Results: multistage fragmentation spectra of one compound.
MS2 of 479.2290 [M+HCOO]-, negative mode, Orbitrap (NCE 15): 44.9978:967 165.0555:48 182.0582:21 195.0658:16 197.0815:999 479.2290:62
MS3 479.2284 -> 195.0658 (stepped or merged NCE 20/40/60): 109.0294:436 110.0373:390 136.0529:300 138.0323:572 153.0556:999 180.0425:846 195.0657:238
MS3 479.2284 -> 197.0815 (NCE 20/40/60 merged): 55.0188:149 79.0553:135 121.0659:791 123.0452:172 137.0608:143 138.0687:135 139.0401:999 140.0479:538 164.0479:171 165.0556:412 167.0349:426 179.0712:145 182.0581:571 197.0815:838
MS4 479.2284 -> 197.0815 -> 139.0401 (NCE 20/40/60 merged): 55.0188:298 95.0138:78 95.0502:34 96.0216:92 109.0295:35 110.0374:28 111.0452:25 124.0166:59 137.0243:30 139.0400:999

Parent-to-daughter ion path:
C25H35O9- -(C15H24O5)-> C10H11O4-
C25H35O9- -(C15H22O5)-> C10H13O4- -(C3H6O)-> C7H7O3-
- What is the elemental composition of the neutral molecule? C24H34O7
- Compound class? Lipids and lipid-like molecules > Fatty Acyls > Fatty alcohols
- Pathway, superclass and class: Polyketides / Linear polyketides / Open-chain polyketides
- SMILES: COc1c(C)c(C(C)(O)C(O)C(C)=CC(C)=CC2(C)OC(C)C3(C)OC23)oc(=O)c1C
- Name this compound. Verrucosidinol
- What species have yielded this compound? Penicillium aurantiogriseum
